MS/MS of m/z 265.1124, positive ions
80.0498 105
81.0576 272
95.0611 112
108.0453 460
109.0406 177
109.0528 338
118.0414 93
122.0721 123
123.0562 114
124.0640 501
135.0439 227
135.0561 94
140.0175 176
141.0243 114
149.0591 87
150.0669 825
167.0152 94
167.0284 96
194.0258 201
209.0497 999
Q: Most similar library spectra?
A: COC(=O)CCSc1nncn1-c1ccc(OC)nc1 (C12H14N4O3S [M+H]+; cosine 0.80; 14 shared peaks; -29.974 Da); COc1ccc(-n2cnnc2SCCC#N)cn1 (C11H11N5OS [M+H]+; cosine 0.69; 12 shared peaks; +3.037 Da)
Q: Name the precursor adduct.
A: [M+H]+
Q: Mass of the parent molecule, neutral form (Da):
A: 264.1045
Q: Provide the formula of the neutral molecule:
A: C12H16N4OS
Q: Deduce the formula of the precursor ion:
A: C12H17N4OS+
Q: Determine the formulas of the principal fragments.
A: 209.0497 C8H9N4OS+, 194.0258 C7H6N4OS+, 108.0453 C6H6NO+, 81.0576 C5H7N+, 80.0498 C5H6N+
Q: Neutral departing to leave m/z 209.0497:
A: C4H8
Q: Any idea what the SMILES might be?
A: CCC(C)Sc1nncn1-c1ccc(OC)nc1
Q: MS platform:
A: Bruker timsTOF Pro 2
Q: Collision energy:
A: 40 eV
Q: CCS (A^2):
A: 160.6
